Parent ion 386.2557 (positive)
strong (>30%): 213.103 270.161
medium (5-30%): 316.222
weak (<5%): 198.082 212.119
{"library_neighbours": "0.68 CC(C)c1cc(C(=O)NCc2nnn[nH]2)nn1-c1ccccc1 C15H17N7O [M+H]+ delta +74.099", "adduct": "[M+NH4]+", "formula": "C21H28N4O2", "fragments": "270.161 C16H20N3O+, 213.103 C13H13N2O+, 212.119 C13H14N3+", "smiles": "CCC(CC)N(C(=O)c1cc2n(n1)CCCO2)C1CCCc2cccnc21", "instrument": "Bruker timsTOF Pro 2", "collision_energy": "40 eV", "ccs": "200.2"}
